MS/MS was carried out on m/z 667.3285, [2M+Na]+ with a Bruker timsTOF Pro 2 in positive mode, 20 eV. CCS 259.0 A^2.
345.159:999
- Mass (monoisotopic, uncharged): 322.1693
- Formula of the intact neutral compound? C17H23FN2O3
- Which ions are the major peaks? 345.159 C17H23FN2NaO3+
